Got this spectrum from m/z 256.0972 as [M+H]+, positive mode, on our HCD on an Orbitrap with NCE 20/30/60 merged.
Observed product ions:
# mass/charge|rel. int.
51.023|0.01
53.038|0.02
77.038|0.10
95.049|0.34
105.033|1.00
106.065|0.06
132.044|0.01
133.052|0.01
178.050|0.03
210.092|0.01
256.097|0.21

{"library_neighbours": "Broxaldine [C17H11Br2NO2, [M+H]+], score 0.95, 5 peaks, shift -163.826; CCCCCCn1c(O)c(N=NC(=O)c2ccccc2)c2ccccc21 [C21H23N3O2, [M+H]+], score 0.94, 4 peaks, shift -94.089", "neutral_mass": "255.0895", "candidate_formulas": "C15H13NO3 (+1.5 ppm), C10H16F3NOS (-2.1 ppm), C9H19Cl2N3O (-2.3 ppm), C10H14ClN5O (+4.8 ppm); 11 CHNOPSFCl formulas within 5 ppm", "formula": "C15H13NO3", "name": "Ketorolac", "smiles": "O=C(c1ccccc1)c1ccc2n1CCC2C(=O)O"}
